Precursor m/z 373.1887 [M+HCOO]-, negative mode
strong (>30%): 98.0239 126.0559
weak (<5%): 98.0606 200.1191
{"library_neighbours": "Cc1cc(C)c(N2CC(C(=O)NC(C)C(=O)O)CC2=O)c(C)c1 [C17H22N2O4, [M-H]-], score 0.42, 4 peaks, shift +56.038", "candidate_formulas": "C18H24N4O2 (+1.7 ppm), C14H29FO7 (+2.3 ppm), C11H29FN6S2 (+7.9 ppm), C15H28N4O2S (-8.5 ppm); 30 CHNOPSFCl formulas within 10 ppm", "formula": "C18H24N4O2", "smiles": "Cc1ccc(C)c(-n2ncc(NC(=O)NC3(CO)CCC3)c2C)c1", "instrument": "Bruker timsTOF Pro 2", "collision_energy": "40 eV", "ccs": "200.6"}
